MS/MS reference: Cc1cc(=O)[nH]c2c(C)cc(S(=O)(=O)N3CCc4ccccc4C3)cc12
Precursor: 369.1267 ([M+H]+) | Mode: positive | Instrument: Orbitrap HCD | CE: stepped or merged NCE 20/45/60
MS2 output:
m/z: 132.081; 369.127; 173.083; 190.086; 174.091; 205.073; 156.081; 129.070; 189.078; 172.075; 161.083; 144.081; 238.053; 154.065; 105.070; 130.065
rel. int.: 1.00; 0.92; 0.81; 0.52; 0.36; 0.20; 0.14; 0.11; 0.08; 0.08; 0.07; 0.06; 0.04; 0.03; 0.03; 0.03
